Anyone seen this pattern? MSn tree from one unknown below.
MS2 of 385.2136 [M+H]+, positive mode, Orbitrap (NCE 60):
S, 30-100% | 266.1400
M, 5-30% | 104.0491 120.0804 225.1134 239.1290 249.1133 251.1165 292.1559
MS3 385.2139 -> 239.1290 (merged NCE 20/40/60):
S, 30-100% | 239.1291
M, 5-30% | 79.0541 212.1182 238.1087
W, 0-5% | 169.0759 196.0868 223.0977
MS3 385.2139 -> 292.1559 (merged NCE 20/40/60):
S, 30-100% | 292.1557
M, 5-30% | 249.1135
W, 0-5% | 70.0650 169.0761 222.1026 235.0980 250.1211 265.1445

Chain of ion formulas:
C23H25N6+ -(C6H7N)-> C17H18N5+
State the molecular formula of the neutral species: C23H24N6. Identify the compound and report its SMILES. Cc1ccc(C)c(-n2ncc3c(N4CCN(c5ccccc5)CC4)ncnc32)c1.
